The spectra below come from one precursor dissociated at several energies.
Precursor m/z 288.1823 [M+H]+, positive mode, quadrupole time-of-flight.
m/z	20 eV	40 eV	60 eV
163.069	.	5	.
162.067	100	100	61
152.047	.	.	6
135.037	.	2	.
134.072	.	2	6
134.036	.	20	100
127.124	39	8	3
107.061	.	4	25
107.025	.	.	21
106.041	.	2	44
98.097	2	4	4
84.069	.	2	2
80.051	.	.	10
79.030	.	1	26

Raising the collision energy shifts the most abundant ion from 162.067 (C8H8N3O+) to 134.036 (C6H4N3O+).
FORMULA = C15H21N5O
SMILES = O=C(Nc1cnc(C2CC2)nc1)N1CCN(C2CC2)CC1
